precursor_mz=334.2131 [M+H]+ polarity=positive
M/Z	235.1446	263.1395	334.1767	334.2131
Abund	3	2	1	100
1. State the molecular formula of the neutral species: C18H27N3O3
2. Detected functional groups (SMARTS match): amide, methoxy, tertiary amine, pyridine, morpholine, pyrrolidine
3. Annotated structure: COc1c(C)cnc(CN2CCOC(C(=O)N3CCCC3)C2)c1C
4. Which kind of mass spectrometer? Orbitrap ID-X
5. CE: 20% (normalized)
